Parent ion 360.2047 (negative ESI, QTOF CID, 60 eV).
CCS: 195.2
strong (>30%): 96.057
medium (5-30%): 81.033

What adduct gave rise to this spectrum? [M+HCOO]-. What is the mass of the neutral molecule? 315.2059. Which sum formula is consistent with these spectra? C17H25N5O. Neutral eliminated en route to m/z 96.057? C14H20N2O3. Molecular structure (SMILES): CCc1nncn1CCNC(=O)NCc1c(C)cc(C)cc1C.
